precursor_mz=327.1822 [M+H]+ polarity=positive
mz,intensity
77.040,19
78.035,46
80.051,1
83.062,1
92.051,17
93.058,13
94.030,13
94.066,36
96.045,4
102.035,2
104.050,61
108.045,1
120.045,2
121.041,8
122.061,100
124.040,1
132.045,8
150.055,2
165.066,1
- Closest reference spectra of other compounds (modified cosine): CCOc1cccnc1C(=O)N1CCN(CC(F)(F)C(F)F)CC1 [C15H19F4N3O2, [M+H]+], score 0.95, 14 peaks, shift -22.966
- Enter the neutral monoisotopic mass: 326.1743
- Possible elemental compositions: C13H25F3N4S (-0.9 ppm), C18H22N4O2 (+2.0 ppm), C15H26N4O2S (-8.3 ppm); 33 CHNOPSFCl formulas within 10 ppm
- Neutral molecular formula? C18H22N4O2
- Rings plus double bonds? 10
- Translate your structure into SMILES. CCOc1cccnc1C(=O)N1CCN(Cc2cccnc2)CC1
- Which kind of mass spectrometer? Bruker timsTOF Pro 2
- Collision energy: 60 eV
- Collision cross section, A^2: 172.8
